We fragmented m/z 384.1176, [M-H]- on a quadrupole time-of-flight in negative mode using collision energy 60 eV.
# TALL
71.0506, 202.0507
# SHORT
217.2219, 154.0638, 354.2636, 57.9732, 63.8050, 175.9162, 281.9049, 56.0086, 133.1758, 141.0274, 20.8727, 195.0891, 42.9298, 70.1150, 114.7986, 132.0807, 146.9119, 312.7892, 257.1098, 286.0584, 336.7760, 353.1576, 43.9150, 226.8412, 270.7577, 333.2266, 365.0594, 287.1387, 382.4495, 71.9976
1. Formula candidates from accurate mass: C17H18F3N3O4 (-0.2 ppm), C10H23F3N3O7P (+6.0 ppm), C14H22F3N3O4S (-8.9 ppm); 122 CHNOPSFCl formulas within 10 ppm
2. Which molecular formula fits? C17H18F3N3O4
3. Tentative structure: O=C(c1ccc2c(c1)[nH]c(=O)n2CC(F)(F)F)N1CCOC(C2(O)CC2)C1
